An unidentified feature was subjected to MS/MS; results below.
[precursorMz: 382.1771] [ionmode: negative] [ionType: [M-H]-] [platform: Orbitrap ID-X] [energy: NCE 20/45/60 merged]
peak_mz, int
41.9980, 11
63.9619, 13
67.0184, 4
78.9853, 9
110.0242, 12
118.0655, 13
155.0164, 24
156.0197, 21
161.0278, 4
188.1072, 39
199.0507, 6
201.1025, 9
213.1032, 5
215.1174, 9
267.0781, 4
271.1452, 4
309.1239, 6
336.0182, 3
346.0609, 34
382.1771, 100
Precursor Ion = C21H24N3O4-
Diagnostic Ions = 41.9980 = cyanate
Formula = C21H25N3O4
Groups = amide, benzene ring, furan
Name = 7-BUTANAMIDO-2-(FURAN-2-CARBONYL)-N,N-DIMETHYL-1,2,3,4-TETRAHYDROISOQUINOLINE-3-CARBOXAMIDE
Smiles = CCCC(=O)Nc1ccc2c(c1)CN(C(=O)c1ccco1)C(C(=O)N(C)C)C2
